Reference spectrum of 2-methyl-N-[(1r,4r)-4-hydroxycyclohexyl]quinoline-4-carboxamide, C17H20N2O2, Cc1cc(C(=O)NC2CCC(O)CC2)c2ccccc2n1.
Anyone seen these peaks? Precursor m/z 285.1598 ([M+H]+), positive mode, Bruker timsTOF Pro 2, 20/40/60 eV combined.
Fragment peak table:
strong (>30%): 187.087 [C11H11N2O+] 285.161 [C17H21N2O2+]
medium (5-30%): 143.074 [C10H9N+] 144.082 [C10H10N+] 159.093 [C10H11N2+]
weak (<5%): 128.050 [C9H6N+] 142.066 [C10H8N+]
Collision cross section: 176.4
